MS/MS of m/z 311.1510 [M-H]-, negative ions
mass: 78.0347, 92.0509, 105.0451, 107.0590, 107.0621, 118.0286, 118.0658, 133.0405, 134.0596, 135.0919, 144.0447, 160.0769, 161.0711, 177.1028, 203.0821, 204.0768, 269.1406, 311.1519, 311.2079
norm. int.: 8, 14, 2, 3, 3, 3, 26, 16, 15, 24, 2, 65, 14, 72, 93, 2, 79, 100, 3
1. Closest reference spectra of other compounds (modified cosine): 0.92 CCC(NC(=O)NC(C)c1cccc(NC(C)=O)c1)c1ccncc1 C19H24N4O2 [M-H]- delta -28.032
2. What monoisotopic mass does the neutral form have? 312.1586
3. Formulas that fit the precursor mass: C17H28OS2 (+0.4 ppm), C17H20N4O2 (-1.1 ppm), C14H29FO2S2 (-3.3 ppm), C10H20N10S (-3.3 ppm), C17H25FO2S (+7.5 ppm); 29 CHNOPSFCl formulas within 10 ppm
4. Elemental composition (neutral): C17H20N4O2
5. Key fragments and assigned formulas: 269.1406 C15H17N4O-, 203.0821 C11H11N2O2-, 177.1028 C10H13N2O-, 160.0769 C10H10NO-, 118.0658 C8H8N-
6. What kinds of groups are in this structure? amide; urea; benzene ring; pyridine
7. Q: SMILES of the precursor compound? CC(=O)Nc1cccc(C(C)NC(=O)NCc2cccnc2)c1
8. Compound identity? N-{3-[1-({[(pyridin-3-yl)methyl]carbamoyl}amino)ethyl]phenyl}acetamide
9. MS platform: Bruker timsTOF Pro 2
10. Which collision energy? 20/40/60 eV combined
11. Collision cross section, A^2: 173.6
